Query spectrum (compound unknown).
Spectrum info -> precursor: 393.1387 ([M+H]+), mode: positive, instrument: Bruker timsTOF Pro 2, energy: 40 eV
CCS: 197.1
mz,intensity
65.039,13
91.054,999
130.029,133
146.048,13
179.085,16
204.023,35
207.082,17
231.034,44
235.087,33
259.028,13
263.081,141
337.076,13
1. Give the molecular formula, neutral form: C21H20N4O2S
2. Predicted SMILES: c1cccc(Cn2nc(-c3nnc(SC(C)CC)o3)c3ccccc3c2=O)c1
